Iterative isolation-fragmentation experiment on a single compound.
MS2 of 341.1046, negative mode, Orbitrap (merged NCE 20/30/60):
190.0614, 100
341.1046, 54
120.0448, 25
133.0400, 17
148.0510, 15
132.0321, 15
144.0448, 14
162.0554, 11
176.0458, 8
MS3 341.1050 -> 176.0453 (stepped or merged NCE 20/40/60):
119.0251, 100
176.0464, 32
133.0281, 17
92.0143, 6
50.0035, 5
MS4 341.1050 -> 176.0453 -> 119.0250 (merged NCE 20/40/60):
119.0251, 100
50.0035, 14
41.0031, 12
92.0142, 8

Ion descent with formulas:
C17H14FN4O3- -(C9H8FNO)-> C8H6N3O2- -(C2H3NO)-> C6H3N2O-
{"adduct": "[M-H]-", "formula": "C17H15FN4O3", "smiles": "Cc1ccc(F)c(NC(=O)Cn2cc(-c3nnc(C)o3)ccc2=O)c1", "name": "N-(2-FLUORO-5-METHYLPHENYL)-2-[5-(5-METHYL-1,3,4-OXADIAZOL-2-YL)-2-OXO-1,2-DIHYDROPYRIDIN-1-YL]ACETAMIDE"}
